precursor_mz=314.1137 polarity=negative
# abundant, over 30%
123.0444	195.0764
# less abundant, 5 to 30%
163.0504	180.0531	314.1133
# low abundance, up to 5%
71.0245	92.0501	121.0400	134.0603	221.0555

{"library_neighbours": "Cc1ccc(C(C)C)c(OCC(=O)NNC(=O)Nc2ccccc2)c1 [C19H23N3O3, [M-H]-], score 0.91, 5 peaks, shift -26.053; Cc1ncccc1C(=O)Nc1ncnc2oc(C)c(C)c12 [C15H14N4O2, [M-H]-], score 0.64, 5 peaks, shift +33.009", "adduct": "[M-H]-", "candidate_formulas": "C11H18ClN7O2 (-0.2 ppm), C14H19F2N3OS (-2.3 ppm), C16H17N3O4 (-2.9 ppm), C14H16F3N3O2 (+4.8 ppm); 20 CHNOPSFCl formulas within 5 ppm", "formula": "C16H17N3O4", "fragments": "195.0764 C9H11N2O3-, 180.0531 C8H8N2O3-, 163.0504 C8H7N2O2-, 123.0444 C7H7O2-, 71.0245 C2H3N2O-", "smiles": "COc1ccccc1OCC(=O)NNC(=O)Nc1ccccc1", "instrument": "Orbitrap ID-X", "collision_energy": "NCE 15%"}
